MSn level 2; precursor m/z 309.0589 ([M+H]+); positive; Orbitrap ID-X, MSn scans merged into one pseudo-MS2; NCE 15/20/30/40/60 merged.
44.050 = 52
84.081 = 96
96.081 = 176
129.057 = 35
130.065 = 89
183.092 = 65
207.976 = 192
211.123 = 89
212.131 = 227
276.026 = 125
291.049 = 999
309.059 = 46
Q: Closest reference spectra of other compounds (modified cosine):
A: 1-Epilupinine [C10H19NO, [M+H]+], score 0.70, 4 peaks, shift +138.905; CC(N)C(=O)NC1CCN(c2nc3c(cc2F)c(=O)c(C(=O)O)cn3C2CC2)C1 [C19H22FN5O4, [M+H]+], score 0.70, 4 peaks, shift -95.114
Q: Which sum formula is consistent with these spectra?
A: C14H17BrN2O
Q: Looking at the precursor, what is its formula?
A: C14H18BrN2O+
Q: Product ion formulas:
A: 291.049 C14H16BrN2+; 276.026 C13H13BrN2+; 212.131 C14H16N2+; 211.123 C14H15N2+; 207.976 C9H7BrN+; 130.065 C9H8N+; 96.081 C6H10N+; 84.081 C5H10N+
Q: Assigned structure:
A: CN1CCCC1C(O)c1c[nH]c2ccc(Br)cc12
Q: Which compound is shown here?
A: (S)-(5-bromo-1H-indol-3-yl)((R)-1-methylpyrrolidin-2-yl)methanol
